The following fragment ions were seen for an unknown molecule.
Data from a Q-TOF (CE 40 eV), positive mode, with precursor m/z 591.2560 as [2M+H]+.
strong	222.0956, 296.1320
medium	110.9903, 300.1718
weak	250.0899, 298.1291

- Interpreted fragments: 296.1320 C15H22NO3S+, 222.0956 C12H16NOS+, 110.9903 C5H3OS+
- Candidate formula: C15H21NO3S
- Sum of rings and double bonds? 6
- Structural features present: ester; amide; pyrrolidine; thiophene
- What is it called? ethyl 3-(propan-2-yl)-1-(thiophene-3-carbonyl)pyrrolidine-3-carboxylate
- Any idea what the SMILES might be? CCOC(=O)C1(C(C)C)CCN(C(=O)c2ccsc2)C1
